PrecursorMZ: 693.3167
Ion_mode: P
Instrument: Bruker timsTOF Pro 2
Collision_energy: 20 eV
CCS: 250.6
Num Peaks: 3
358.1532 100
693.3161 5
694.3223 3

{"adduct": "[2M+Na]+", "formula": "C20H21N3O2", "fragments": "358.1532 C20H21N3NaO2+"}
